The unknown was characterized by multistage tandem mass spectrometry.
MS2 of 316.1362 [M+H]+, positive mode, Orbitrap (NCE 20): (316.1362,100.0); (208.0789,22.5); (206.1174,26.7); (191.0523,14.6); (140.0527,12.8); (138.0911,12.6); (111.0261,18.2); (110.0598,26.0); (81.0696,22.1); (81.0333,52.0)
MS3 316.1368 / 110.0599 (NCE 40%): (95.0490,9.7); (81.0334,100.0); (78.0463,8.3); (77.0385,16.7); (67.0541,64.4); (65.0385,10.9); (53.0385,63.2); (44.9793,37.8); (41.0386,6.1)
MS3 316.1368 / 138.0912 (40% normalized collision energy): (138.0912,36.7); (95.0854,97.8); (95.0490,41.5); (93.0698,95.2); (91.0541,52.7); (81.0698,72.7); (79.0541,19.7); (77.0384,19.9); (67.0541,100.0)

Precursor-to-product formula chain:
C18H22NO2S+, minus C12H14OS gives C6H8NO+
C18H22NO2S+, minus C10H10OS gives C8H12NO+
1. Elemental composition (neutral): C18H21NO2S
2. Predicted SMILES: O=C(C1CC=CCC1)N(CCc1cccs1)Cc1ccoc1
